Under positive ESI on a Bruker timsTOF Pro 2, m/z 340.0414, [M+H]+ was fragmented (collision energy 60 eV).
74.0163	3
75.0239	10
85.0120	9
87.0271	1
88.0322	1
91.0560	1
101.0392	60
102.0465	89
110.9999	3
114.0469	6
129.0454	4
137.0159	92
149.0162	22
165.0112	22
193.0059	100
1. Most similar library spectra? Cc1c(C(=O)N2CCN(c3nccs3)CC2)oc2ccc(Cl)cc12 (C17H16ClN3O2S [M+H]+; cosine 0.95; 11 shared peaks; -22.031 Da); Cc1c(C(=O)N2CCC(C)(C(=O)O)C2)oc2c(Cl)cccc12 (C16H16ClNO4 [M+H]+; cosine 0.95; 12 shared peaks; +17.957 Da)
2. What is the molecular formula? C15H14ClNO4S
3. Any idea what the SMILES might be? Cc1c(C(=O)NC2(C(=O)O)CCSC2)oc2ccc(Cl)cc12
